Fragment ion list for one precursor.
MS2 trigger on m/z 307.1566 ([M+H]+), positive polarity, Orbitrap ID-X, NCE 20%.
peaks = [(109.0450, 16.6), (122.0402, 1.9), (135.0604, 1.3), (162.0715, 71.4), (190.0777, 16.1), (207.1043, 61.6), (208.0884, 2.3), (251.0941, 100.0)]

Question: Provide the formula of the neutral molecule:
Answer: C15H19FN4O2
Question: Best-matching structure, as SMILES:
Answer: CC(C)(C)OC(=O)NCc1cn(Cc2ccccc2F)nn1
Question: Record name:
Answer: tert-butyl N-({1-[(2-fluorophenyl)methyl]-1H-1,2,3-triazol-4-yl}methyl)carbamate
